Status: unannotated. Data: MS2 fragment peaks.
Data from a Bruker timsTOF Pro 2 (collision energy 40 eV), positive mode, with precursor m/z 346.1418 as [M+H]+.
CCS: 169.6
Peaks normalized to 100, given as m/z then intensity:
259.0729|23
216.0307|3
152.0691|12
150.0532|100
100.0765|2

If [M+H]+ is correct, the neutral compound is 346.1418 - 1.0073 = 345.1345 Da.
Note: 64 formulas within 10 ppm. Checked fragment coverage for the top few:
C18H15N7O +2.1 ppm, 100%
C10H16F5N7O +2.5 ppm, 100%
C12H22F3N3O3S +3.3 ppm, 100%
Both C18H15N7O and C12H22F3N3O3S rationalize the MS/MS pattern to the same extent, and the correct formula is C12H22F3N3O3S (+3.3 ppm, RDBE 2).
Reading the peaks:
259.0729 C8H14F3N2O2S+, loss of C4H9NO
152.0691 C6H9F3N+, loss of C6H14N2O3S
150.0532 C6H7F3N+, loss of C6H16N2O3S
Structural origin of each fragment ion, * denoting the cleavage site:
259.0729 *CN1CC(C(F)(F)F)C(S(=O)(=O)N(C)C)C1
152.0691 *CN1CC(*)C(C(F)(F)F)C1
150.0532 *CN1CC(*)C(C(F)(F)F)C1
Annotated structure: 3-[(3S,4S)-3-(dimethylsulfamoyl)-4-(trifluoromethyl)pyrrolidin-1-yl]-N,N-dimethylpropanamide (C12H22F3N3O3S), CN(C)C(=O)CCN1CC(C(F)(F)F)C(S(=O)(=O)N(C)C)C1
